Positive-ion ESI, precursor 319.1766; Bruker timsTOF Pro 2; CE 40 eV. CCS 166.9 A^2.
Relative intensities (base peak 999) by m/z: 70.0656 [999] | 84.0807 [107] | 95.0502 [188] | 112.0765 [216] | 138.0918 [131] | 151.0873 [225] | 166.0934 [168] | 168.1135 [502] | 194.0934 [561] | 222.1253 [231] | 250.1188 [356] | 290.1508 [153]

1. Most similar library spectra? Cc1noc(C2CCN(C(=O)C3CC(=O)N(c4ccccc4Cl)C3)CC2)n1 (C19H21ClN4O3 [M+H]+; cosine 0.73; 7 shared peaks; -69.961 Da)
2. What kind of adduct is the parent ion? [M+H]+
3. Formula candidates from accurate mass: C16H22N4O3 (+0.4 ppm), C14H24F2N4S (+1.1 ppm), C16H22F4N2 (-8.1 ppm); 23 CHNOPSFCl formulas within 10 ppm
4. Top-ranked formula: C16H22N4O3
5. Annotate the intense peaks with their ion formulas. 194.0934 C9H12N3O2+; 168.1135 C8H14N3O+; 70.0656 C4H8N+
6. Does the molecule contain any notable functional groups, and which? amide; lactam; piperidine
7. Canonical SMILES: Cc1noc(C2CCN(C(=O)C3CC(=O)N(C4CC4)C3)CC2)n1
